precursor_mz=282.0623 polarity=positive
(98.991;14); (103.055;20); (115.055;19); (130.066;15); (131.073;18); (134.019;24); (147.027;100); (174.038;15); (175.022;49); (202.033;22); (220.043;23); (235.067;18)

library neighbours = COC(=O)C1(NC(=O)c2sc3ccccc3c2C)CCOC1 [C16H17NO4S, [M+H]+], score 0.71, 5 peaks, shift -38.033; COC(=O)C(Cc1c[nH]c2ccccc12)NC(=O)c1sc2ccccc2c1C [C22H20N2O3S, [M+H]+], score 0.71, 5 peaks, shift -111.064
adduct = [M+H]+
candidate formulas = C13H15NO2S2 (+2.1 ppm), C13H10ClF2N3 (+6.7 ppm), C8H15F4NOS2 (+6.8 ppm), C6H15F3N3O2PS (-8.7 ppm); 38 CHNOPSFCl formulas within 10 ppm
formula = C13H15NO2S2
smiles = s1nc(OC)c(-c2cccc(CSC)c2)c1CO
instrument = Bruker timsTOF Pro 2
collision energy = 40 eV
ccs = 165.3
